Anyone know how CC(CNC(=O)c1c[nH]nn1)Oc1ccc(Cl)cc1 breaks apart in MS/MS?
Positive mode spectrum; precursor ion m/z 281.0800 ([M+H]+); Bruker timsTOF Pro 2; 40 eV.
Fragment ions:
{68.0138 [94] / 77.0388 [45] / 80.0504 [111] / 82.0533 [90] / 96.0197 [1000] / 98.9998 [80] / 111.0001 [127] / 113.0157 [42] / 126.9941 [61] / 129.0111 [119] / 141.0108 [203] / 153.0773 [158]}
